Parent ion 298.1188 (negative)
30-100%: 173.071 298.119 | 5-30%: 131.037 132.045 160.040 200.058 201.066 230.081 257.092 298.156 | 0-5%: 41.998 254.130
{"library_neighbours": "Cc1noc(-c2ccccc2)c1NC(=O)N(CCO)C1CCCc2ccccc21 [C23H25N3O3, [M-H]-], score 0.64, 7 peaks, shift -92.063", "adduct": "[M-H]-", "neutral_mass": "299.1270", "formula": "C16H17N3O3", "fragments": "257.092 C14H13N2O3-, 201.066 C11H9N2O2-, 200.058 C11H8N2O2-, 173.071 C10H9N2O-, 160.040 C9H6NO2-", "diagnostic_ions": "41.998 = cyanate", "groups": "amide; lactam; benzene ring", "smiles": "Cc1noc(-c2ccccc2)c1NC(=O)C1CCNC(=O)C1", "instrument": "Orbitrap ID-X", "collision_energy": "NCE 20%"}
